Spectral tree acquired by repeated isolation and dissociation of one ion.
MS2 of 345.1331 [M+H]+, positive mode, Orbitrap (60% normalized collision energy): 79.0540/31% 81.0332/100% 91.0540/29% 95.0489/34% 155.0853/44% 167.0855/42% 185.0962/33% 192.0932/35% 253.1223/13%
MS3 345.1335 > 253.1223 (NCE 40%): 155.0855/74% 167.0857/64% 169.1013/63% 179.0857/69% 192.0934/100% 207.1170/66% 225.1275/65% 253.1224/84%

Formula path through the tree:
C19H21O6+ -(C2H4O4)-> C17H17O2+
What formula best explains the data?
C19H20O6
What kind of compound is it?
Organoheterocyclic compounds > Lactones > Gamma butyrolactones
What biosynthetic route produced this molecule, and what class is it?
Terpenoids; Diterpenoids
What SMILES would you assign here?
CC1C(O)C2OC(=O)C3=C2C(CCC3)C12CC(c1ccoc1)OC2=O
Which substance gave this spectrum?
Teucrin A
